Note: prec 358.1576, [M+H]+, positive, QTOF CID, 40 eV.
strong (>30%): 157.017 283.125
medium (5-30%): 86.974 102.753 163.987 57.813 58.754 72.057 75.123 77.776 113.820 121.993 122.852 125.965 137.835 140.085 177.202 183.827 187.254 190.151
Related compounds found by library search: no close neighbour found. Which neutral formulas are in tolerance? C16H21F2N3O4 (+0.9 ppm), C14H23F4N3OS (+1.5 ppm), C13H22F3N3O5 (-2.3 ppm), C15H26ClF2NO4 (-4.3 ppm), C14H21ClFN7O (+6.5 ppm); 67 CHNOPSFCl formulas within 10 ppm. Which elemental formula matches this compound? C16H21F2N3O4. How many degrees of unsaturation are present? 7. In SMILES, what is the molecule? O=C(c1cccc(OCC(F)F)n1)N1CCCCC1COC(=O)NC.
